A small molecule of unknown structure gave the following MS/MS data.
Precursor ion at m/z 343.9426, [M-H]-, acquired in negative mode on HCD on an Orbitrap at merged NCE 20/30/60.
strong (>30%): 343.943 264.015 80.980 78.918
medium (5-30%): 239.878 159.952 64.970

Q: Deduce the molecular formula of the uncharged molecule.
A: C12H12BrNO2S2
Q: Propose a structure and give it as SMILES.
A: Cc1ccccc1CNS(=O)(=O)c1ccc(Br)s1
